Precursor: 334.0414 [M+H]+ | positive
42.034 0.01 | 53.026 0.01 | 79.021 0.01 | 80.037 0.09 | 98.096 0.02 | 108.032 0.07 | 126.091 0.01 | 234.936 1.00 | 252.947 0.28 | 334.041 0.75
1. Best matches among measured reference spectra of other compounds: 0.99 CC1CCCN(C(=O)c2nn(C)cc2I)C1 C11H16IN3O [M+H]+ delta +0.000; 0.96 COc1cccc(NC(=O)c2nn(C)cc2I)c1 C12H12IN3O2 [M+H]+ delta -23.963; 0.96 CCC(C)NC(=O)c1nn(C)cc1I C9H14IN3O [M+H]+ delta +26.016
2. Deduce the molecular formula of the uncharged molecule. C11H16IN3O
3. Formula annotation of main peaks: 234.936 C5H4IN2O+, 108.032 C5H4N2O+, 80.037 C4H4N2+
4. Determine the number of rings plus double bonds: 5
5. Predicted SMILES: Cn1cc(I)c(C(=O)N2CCCCCC2)n1
6. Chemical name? 1-[(4-iodo-1-methyl-1H-pyrazol-3-yl)carbonyl]azepane
7. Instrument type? Orbitrap ID-X
8. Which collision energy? merged NCE 20/45/60
